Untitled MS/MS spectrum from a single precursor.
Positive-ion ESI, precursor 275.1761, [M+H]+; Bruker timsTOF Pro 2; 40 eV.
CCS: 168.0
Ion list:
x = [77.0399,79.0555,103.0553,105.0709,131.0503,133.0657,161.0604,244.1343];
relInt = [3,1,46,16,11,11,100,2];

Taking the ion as [M+H]+, the neutral mass is 275.1761 - 1.0073 = 274.1688 Da.
9 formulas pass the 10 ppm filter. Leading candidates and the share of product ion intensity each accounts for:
C9H22N8S 0.0 ppm, 12%
C16H22N2O2 +2.5 ppm, 100%
C11H23ClN6 +5.7 ppm, 66%
C11H22F4N2O +7.3 ppm, 55%
C9H19FN8O +8.2 ppm, 64%
In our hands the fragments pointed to C16H22N2O2: +2.5 ppm, RDBE 7.
Top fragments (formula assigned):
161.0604 C10H9O2+, loss of C6H14N2
133.0657 C9H9O+, loss of C7H14N2O
131.0503 C9H7O+, loss of C7H16N2O
105.0709 C8H9+, loss of C8H14N2O2
103.0553 C8H7+, loss of C8H16N2O2
Identified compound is 1-(3,4-dihydro-1H-2-benzopyran-5-carbonyl)-N-methylpiperidin-3-amine; C16H22N2O2; CNC1CCCN(C(=O)c2cccc3c2CCOC3)C1
